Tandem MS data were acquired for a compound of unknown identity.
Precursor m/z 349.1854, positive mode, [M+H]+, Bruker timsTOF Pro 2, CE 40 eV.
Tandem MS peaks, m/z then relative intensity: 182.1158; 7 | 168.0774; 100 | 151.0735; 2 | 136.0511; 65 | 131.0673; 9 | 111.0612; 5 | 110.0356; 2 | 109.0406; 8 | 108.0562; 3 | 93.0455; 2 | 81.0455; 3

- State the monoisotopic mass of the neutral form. 348.1773
- Note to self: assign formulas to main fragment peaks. 182.1158 C8H15F3N+, 168.0774 C7H10N3O2+, 131.0673 C7H9F2+
- Precursor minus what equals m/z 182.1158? C7H9N3O2
- Anyone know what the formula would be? C15H23F3N4O2
- How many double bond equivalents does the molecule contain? 5
- Does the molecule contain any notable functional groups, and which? methoxy; urea; pyrazole; trifluoromethyl
- Structure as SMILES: COCCn1cc(NC(=O)N(C)C2CCCCC2C(F)(F)F)cn1
